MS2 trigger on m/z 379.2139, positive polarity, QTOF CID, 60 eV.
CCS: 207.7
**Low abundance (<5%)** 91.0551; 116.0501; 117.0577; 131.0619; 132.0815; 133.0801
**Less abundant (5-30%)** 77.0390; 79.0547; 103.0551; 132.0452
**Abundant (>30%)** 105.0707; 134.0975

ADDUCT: [M+H]+
NEUTRAL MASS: 378.2056
PRECURSOR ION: C22H27N4O2+
FRAGMENTS: 134.0975 C9H12N+; 105.0707 C8H9+; 77.0390 C6H5+
DIAGNOSTIC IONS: 91.0551 = benzyl/tropylium, 77.0390 = phenyl
FORMULA: C22H26N4O2
RDBE: 12
GROUPS: tertiary amine; aniline nitrogen; benzene ring; morpholine
SMILES: Cc1cccc(C)c1NCc1nc(-c2ccc(CN3CCOCC3)cc2)no1
